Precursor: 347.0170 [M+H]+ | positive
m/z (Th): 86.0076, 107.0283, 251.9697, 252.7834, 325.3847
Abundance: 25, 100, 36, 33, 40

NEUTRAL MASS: 346.0093
FORMULA: C12H11FN2O5S2
PRECURSOR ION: C12H12FN2O5S2+
INSTRUMENT: Bruker timsTOF Pro 2
COLLISION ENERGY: 20 eV
CCS: 249.7
